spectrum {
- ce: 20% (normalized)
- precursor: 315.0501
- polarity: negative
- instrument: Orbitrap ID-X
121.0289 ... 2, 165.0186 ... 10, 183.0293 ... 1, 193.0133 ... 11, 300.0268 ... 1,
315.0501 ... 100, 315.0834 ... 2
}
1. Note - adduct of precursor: [M-H]-
2. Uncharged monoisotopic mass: 316.0583
3. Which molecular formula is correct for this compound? C16H12O7
4. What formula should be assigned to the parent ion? C16H11O7-
5. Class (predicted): Phenylpropanoids and polyketides > Flavonoids
6. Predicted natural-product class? Shikimates and Phenylpropanoids > Flavonoids > Flavonols
7. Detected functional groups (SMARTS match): phenol; methoxy; benzene ring
8. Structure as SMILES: COc1cc(O)cc2oc(-c3ccc(O)c(O)c3)c(O)c(=O)c12
9. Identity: Azaleatin
